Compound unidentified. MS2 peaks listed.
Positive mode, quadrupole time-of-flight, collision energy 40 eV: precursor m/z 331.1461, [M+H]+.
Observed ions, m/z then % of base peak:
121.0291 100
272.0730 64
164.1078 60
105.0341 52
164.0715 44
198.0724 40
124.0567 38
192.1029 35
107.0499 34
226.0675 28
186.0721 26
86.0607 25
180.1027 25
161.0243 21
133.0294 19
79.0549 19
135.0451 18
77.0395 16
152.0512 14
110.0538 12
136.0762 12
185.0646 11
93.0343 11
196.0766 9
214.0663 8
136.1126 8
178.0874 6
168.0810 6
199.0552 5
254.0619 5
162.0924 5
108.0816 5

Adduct [M+H]+ -> M = 331.1461 - 1.0073 = 330.1388 Da
Mass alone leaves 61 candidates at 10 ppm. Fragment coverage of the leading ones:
C11H19FN8OS +0.5 ppm, 89%
C18H19FN2O3 +2.6 ppm, 98%
C12H20FN6O2P +5.7 ppm, 96%
Going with C18H19FN2O3 here - most fragments fit it, +2.6 ppm off, RDBE 10.
My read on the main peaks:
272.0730 C15H11FNO3+, loss of C3H9N
226.0675 C14H9FNO+, loss of C4H11NO2
214.0663 C13H9FNO+, loss of C5H11NO2
198.0724 C13H9FN+, loss of C5H11NO3
161.0243 C9H5O3+, loss of C9H15FN2
152.0512 C8H7FNO+, loss of C10H13NO2
136.0762 C8H10NO+, loss of C10H10FNO2
124.0567 C7H7FN+, loss of C11H13NO3
86.0607 C4H8NO+, loss of C14H12FNO2
Parts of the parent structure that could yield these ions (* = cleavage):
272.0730 *C(=O)c1cccc(OCC(=O)Nc2cccc(F)c2)c1
161.0243 *C(=O)COc1cccc(C(*)=O)c1
152.0512 *CC(=O)Nc1cccc(F)c1
86.0607 *C(=O)N(C)CC
Solution: N-ethyl-3-{[(3-fluorophenyl)carbamoyl]methoxy}-N-methylbenzamide (C18H19FN2O3), SMILES CCN(C)C(=O)c1cccc(OCC(=O)Nc2cccc(F)c2)c1.
